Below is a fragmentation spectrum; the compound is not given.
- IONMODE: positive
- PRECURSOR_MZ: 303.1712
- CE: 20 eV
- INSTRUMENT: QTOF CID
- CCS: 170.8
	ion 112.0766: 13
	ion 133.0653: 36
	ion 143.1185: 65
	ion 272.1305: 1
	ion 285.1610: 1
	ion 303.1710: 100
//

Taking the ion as [M+H]+, the neutral mass is 303.1712 - 1.0073 = 302.1639 Da.
There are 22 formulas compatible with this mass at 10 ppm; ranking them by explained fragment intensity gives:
C10H22N8OS +0.6 ppm, 100%
C17H22N2O3 +2.9 ppm, 100%
C11H23N6O2P +6.3 ppm, 100%
C10H19FN8O2 +8.0 ppm, 99%
Tied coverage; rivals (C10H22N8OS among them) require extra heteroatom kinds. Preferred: C17H22N2O3, +2.9 ppm, RDBE 8.
Fragment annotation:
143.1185 C7H15N2O+, loss of C10H8O2
133.0653 C9H9O+, loss of C8H14N2O2
112.0766 C6H10NO+, loss of C11H13NO2
Which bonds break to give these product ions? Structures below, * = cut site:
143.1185 *N1CCC(C(=O)NC)CC1
133.0653 *C1CCc2cccc(O)c21
The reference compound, CNC(=O)C1CCN(C(=O)C2CCc3cccc(O)c32)CC1, has the formula C17H22N2O3.
